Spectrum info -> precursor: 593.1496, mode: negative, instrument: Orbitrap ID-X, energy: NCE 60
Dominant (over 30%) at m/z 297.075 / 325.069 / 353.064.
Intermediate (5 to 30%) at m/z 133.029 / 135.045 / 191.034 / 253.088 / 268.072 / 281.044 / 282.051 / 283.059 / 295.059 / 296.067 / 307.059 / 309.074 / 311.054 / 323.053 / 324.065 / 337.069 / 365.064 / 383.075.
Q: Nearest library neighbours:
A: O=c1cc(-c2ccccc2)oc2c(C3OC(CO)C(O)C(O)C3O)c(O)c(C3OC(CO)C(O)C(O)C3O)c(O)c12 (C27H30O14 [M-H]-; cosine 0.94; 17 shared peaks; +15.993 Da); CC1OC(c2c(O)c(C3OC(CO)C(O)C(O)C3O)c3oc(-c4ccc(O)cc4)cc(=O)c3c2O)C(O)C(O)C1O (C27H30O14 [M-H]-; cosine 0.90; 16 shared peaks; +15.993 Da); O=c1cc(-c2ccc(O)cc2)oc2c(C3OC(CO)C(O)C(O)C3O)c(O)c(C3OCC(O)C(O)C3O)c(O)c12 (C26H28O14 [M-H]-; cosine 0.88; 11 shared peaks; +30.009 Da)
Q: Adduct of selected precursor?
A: [M-H]-
Q: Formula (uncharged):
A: C27H30O15
Q: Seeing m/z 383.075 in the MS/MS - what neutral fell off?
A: C7H14O7
Q: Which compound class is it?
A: Isoflavonoids / Isoflavonoid C-glycosides
Q: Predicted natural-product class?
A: Shikimates and Phenylpropanoids > Isoflavonoids
Q: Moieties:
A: phenol; alcohol; benzene ring
Q: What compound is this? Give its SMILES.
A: c12occ(-c3ccc(O)cc3)c(=O)c1c(O)c(C1OC(CO)C(O)C(O)C1O)c(O)c2C1OC(CO)C(O)C(O)C1O
Q: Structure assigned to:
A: Paniculatin
Q: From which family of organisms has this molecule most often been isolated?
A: Rutaceae
